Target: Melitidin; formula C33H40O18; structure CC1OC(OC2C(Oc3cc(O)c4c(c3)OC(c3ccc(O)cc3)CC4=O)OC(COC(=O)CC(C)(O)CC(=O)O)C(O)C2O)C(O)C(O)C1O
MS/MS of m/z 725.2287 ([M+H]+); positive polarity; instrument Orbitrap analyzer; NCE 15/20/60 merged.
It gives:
mz <- c(273.0755, 171.0294, 163.0597, 153.0184, 145.0492, 127.0387, 99.0439, 85.0282)
intensity <- c(1.00, 0.27, 0.25, 0.94, 0.26, 0.30, 0.26, 0.41)
